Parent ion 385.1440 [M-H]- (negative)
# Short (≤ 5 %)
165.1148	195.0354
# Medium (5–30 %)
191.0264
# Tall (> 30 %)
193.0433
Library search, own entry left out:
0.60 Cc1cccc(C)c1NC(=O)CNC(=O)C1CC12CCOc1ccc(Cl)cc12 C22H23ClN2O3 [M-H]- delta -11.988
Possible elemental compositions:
C17H26N2O6S (+0.3 ppm), C20H23ClN4O2 (+0.8 ppm), C19H27ClO6 (+4.3 ppm), C9H22F4N6O6 (-6.3 ppm), C18H22ClF3N4 (+7.2 ppm); 110 CHNOPSFCl formulas within 10 ppm
Molecular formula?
C20H23ClN4O2
Assign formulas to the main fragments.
193.0433 C11H10ClO-; 191.0264 C11H8ClO-
What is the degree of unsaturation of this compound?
11
Anyone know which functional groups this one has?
amide; benzene ring; aryl chloride
Structure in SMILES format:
O=C(NC1CCc2nc(CC)nn2C1)C1CC12CCOc1ccc(Cl)cc12
MS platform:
Bruker timsTOF Pro 2
Energy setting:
60 eV
Collision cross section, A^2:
199.2
